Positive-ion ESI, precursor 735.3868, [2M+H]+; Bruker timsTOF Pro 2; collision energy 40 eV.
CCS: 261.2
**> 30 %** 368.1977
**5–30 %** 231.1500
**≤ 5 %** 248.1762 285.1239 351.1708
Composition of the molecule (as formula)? C21H25N3O3. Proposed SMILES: CNC1CCN(C(=O)c2cccc(COc3ccccc3C(N)=O)c2)CC1.
